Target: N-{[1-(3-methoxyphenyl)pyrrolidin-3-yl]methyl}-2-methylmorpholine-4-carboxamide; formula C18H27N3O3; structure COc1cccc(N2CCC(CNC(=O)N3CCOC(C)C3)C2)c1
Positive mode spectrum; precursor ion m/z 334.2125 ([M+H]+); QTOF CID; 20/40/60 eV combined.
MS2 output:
233.1293 100 C13H17N2O2+
188.1077 13 C12H14NO+
136.0763 7 C8H10NO+
190.1219 7 C12H16NO+
334.2133 5 C18H28N3O3+
102.0919 3 C5H12NO+
162.0924 2 C10H12NO+
